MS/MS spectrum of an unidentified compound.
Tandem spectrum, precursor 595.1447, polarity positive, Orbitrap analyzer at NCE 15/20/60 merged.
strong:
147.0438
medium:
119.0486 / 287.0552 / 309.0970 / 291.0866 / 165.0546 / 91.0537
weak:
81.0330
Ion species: [M+H]+
From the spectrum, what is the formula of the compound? C30H26O13
Common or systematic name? Tiliroside
Tentative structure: O=C(C=Cc1ccc(O)cc1)OCC1OC(Oc2c(-c3ccc(O)cc3)oc3cc(O)cc(O)c3c2=O)C(O)C(O)C1O
In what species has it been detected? Quercus ilex, Phlomoides spectabilis, Pteridium aquilinum, among others
